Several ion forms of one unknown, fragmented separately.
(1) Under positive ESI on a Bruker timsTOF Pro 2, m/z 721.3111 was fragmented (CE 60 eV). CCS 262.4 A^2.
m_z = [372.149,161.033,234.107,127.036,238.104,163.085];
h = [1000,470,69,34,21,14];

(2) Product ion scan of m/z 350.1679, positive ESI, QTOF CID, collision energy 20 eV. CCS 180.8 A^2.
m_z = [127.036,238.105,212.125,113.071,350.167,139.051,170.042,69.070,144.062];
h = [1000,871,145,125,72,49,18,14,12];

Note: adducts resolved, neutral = 349.1609 from 721.3111 as [2M+Na]+; 349.1606 from 350.1679 as [M+H]+.
So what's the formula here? C18H21F2N3O2
Interpreted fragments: from the [M+H]+ precursor, 238.105 C13H14F2NO+, 212.125 C12H16F2N+, 139.051 C6H7N2O2+, 127.036 C7H5F2+, 113.071 C5H9N2O+
Please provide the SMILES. Cc1cc(CNC(=O)N(Cc2cc(F)ccc2F)C2CCCC2)no1
Proper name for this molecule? 1-cyclopentyl-1-[(2,5-difluorophenyl)methyl]-3-[(5-methyl-1,2-oxazol-3-yl)methyl]urea
